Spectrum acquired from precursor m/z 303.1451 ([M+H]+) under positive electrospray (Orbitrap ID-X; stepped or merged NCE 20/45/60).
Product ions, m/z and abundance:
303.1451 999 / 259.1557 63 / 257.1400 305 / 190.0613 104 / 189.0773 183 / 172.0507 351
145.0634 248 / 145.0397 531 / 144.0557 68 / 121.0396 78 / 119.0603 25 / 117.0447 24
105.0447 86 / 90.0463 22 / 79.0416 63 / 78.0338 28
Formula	C15H18N4O3
Smiles	CCC(C)C(NC(=O)c1cnn(-c2cccnc2)c1)C(=O)O
